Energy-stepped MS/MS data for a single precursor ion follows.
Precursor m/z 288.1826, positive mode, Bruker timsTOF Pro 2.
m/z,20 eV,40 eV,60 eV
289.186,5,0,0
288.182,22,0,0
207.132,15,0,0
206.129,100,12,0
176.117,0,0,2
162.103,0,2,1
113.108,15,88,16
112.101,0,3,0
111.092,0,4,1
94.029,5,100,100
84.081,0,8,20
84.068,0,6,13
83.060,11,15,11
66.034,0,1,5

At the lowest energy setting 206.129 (C11H16N3O+) is the base peak; at the highest, 94.029 (C5H4NO+) is.
{"adduct": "[M+H]+", "formula": "C15H21N5O", "smiles": "CCN1CCN(C(=O)c2cc[nH]c2)CC1c1nccn1C", "name": "1-ethyl-2-(1-methyl-1H-imidazol-2-yl)-4-(1H-pyrrole-3-carbonyl)piperazine"}
